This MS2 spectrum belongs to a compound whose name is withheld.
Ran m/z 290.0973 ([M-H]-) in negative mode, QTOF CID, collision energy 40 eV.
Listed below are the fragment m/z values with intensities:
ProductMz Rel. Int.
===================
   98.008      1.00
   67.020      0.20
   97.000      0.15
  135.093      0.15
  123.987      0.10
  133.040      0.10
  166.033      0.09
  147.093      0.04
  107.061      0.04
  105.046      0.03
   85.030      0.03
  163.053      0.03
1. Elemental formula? C14H17N3O2S
2. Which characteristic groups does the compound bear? amide; thiophene; pyrazole
3. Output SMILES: CCn1cc(C2OCCC2C(=O)Nc2ccsc2)cn1
